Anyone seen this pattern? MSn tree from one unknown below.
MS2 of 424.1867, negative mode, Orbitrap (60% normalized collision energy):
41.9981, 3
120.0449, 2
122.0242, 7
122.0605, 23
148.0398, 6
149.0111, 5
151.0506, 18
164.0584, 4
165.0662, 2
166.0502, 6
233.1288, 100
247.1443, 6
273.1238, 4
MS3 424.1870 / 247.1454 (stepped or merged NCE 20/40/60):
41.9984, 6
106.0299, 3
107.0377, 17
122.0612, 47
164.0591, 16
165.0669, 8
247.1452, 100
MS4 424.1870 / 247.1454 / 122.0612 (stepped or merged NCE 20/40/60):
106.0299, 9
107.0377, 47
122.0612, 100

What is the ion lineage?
C23H26N3O5-, minus C9H7NO3 gives C14H19N2O2-, minus C7H11NO gives C7H8NO-
ADDUCT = [M-H]-
FORMULA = C23H27N3O5
SMILES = O=C(Cn1c2c(c(=O)n(C3CCCCC3)c1=O)CCC2)Nc1ccc2c(c1)OCCO2
